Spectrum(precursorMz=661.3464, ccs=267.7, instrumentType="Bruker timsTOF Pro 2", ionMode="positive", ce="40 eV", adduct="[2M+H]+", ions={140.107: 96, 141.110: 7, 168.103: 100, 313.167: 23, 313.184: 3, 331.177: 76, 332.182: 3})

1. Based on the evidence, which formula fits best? C17H22N4O3
2. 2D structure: Cc1ccc(-c2cc(NC(=O)C(C(C)C)N3CCCC3=O)[nH]n2)o1
